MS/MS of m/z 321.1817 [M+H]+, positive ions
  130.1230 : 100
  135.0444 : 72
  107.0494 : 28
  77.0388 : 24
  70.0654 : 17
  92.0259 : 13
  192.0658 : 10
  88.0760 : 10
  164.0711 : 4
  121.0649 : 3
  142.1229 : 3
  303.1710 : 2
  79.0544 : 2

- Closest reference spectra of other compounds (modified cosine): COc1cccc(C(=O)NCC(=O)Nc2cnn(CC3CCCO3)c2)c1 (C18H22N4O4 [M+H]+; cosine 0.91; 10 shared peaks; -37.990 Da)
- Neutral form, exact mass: 320.1736
- What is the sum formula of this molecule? C17H24N2O4
- Peak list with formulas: 192.0658 C10H10NO3+, 135.0444 C8H7O2+, 130.1230 C7H16NO+, 107.0494 C7H7O+, 92.0259 C6H4O+, 88.0760 C4H10NO+, 77.0388 C6H5+, 70.0654 C4H8N+
- Are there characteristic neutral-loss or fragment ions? 135.0444 = methylenedioxybenzyl or methoxybenzoyl; 77.0388 = phenyl; 70.0654 = pyrrolinium (proline/pyrrolidine immonium)
- Any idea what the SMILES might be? COc1cccc(C(=O)NCC(=O)N2CCC(OC(C)C)C2)c1
- Chemical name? 3-methoxy-N-{2-oxo-2-[(3R)-3-(propan-2-yloxy)pyrrolidin-1-yl]ethyl}benzamide
- Instrument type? Bruker timsTOF Pro 2
- Energy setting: stepped 20/40/60 eV
- CCS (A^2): 183.5
